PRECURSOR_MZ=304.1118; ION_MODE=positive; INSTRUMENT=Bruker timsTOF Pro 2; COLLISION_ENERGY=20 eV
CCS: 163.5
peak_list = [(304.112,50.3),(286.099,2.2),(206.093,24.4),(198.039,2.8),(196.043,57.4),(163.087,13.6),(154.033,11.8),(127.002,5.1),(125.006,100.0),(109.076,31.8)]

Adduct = [M+H]+
Candidate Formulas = C9H16F3N3O5 (+1.1 ppm), C11H20ClF2NO4 (-1.2 ppm), C15H17N3O2S (+1.2 ppm); 45 CHNOPSFCl formulas within 10 ppm
Formula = C15H17N3O2S
Groups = amide; pyridine; thiophene
Smiles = Cc1ccsc1C(=O)NCCC(=O)NCc1cccnc1
